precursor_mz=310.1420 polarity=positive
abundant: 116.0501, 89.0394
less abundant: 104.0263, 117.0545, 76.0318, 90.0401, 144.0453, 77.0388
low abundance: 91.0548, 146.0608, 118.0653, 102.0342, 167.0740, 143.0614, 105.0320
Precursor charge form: [M+H]+
Give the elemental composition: C15H15N7O
Precursor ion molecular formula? C15H16N7O+
What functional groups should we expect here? amide, benzene ring, pyrrolidine
Assigned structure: O=C(c1ccccc1-n1ccnn1)N1CCC(n2cncn2)C1
Which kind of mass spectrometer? Bruker timsTOF Pro 2
Energy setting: 60 eV
CCS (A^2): 161.1
